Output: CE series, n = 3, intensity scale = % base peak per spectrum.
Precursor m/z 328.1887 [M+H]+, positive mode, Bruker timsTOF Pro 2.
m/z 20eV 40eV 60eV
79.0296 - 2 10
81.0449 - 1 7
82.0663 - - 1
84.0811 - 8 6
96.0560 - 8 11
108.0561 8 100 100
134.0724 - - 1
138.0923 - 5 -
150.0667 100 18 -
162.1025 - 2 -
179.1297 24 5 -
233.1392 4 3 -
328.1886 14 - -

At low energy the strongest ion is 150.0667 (C7H8N3O+), but at high energy 108.0561 (C5H6N3+) outgrows it.
FRAGMENTS: 179.1297 C9H15N4+; 150.0667 C7H8N3O+; 108.0561 C5H6N3+; 96.0560 C4H6N3+; 79.0296 C4H3N2+
FORMULA: C16H21N7O
SMILES: O=C(CCNc1ncccn1)N1CCC(Nc2cccnn2)CC1
